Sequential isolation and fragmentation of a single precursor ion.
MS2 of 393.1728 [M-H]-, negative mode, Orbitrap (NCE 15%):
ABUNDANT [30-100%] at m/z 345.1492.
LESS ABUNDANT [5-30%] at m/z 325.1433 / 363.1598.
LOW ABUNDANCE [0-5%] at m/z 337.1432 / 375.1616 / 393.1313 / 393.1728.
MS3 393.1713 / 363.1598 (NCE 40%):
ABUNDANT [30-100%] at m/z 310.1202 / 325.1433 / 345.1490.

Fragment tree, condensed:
C21H26FO6-, minus CH2O gives C20H24FO5-
Best-fit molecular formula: C21H27FO6. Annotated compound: triamcinolone. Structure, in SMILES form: CC12C=CC(=O)C=C1CCC1C3CC(O)C(O)(C(=O)CO)C3(C)CC(O)C12F.
